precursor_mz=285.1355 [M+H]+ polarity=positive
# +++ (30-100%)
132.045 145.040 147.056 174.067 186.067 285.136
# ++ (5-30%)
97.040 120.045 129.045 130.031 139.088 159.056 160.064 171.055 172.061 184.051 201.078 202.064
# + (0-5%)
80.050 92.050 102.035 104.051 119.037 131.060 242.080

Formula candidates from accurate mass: C15H16N4O2 (+3.2 ppm), C10H17ClN8 (+6.2 ppm), C10H16F4N4O (+7.7 ppm), C12H20N4O2S (-8.7 ppm), C13H26Cl2O2 (-9.7 ppm); 26 CHNOPSFCl formulas within 10 ppm. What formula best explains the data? C15H16N4O2. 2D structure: CCCCc1nc(Cn2cnc3ccccc3c2=O)no1. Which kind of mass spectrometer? Bruker timsTOF Pro 2. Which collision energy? 40 eV.
